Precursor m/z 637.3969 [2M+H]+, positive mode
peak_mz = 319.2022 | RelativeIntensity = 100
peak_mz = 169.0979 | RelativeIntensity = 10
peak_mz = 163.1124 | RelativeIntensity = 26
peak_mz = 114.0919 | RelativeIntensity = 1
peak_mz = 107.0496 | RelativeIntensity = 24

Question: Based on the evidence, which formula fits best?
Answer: C18H26N2O3
Question: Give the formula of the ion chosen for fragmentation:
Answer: C36H53N4O6+
Question: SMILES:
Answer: CC(C)COc1ccc(CNC(=O)NC2CC3CCC2O3)cc1
Question: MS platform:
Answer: Bruker timsTOF Pro 2
Question: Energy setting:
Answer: 20/40/60 eV combined
Question: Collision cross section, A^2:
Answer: 269.6
